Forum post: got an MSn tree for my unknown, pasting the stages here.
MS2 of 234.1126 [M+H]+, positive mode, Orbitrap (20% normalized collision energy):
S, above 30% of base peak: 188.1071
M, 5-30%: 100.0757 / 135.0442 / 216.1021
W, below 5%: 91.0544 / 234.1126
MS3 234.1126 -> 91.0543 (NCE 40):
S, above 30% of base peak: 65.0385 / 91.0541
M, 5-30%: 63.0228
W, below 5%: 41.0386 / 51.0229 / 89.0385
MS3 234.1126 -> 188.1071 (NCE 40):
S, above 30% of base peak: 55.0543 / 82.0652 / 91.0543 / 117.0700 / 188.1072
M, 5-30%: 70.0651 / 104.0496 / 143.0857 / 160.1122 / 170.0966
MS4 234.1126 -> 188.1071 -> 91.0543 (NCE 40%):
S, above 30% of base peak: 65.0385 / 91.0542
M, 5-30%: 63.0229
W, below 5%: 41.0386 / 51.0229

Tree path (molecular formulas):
C13H16NO3+ -(C6H9NO3)-> C7H7+
C13H16NO3+ -(CH2O2)-> C12H14NO+ -(C5H7NO)-> C7H7+
FORMULA	C13H15NO3
SMILES	O=C(O)C(c1ccccc1)N1CCCCC1=O
